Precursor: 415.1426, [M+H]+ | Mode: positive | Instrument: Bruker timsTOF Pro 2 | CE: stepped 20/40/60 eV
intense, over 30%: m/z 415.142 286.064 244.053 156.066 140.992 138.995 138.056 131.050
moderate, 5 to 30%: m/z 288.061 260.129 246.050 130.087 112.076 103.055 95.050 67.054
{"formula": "C22H23ClN2O4", "smiles": "O=C(CC(NC(=O)c1ccccc1Cl)c1ccccc1)NC1CCC(C(=O)O)C1"}
